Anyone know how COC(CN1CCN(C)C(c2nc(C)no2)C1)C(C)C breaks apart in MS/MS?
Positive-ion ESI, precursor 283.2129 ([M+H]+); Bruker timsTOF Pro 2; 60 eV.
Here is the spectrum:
70.066 [2.6], 82.053 [3.1], 82.066 [7.9], 83.061 [29.1], 95.061 [2.8], 96.069 [2.5], 97.077 [45.8], 98.084 [100.0], 109.077 [10.8], 111.092 [3.2], 123.092 [10.3], 124.100 [23.3]
